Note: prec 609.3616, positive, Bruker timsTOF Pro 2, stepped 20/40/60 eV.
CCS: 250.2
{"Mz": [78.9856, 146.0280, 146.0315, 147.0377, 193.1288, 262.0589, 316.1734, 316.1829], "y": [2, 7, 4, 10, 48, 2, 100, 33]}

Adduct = [2M+Na]+
Neutral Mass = 293.1852
Formula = C14H23N5O2
Rdbe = 6
Smiles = Cn1nccc1NC(=O)N1CCCC1CN1CCOCC1
Name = N-(1-methyl-1H-pyrazol-5-yl)-2-[(morpholin-4-yl)methyl]pyrrolidine-1-carboxamide
